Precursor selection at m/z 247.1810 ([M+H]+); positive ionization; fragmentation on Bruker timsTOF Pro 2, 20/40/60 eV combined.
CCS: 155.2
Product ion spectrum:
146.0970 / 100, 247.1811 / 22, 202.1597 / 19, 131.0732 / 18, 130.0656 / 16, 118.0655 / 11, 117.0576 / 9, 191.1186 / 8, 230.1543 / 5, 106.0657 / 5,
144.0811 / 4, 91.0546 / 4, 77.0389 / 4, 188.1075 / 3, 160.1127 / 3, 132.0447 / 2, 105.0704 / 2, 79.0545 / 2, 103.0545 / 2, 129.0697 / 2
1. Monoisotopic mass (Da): 246.1732
2. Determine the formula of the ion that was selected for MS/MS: C15H23N2O+
3. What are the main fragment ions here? 230.1543 C15H20NO+; 202.1597 C14H20N+; 191.1186 C11H15N2O+; 146.0970 C10H12N+; 131.0732 C9H9N+; 130.0656 C9H8N+; 118.0655 C8H8N+; 117.0576 C8H7N+
4. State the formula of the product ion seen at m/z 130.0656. C9H8N+
5. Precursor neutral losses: H3N (ammonia) to 230.1543; CH3NO (formamide (or NH3 + CO)) to 202.1597; C4H8 (butene) to 191.1186
6. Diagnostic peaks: 91.0546 = benzyl/tropylium; 77.0389 = phenyl
7. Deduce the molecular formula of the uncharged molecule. C15H22N2O
8. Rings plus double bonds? 6
9. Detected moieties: amide; aniline nitrogen; benzene ring
10. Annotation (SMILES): CC(C)CN1c2ccccc2C(C(N)=O)CC1C
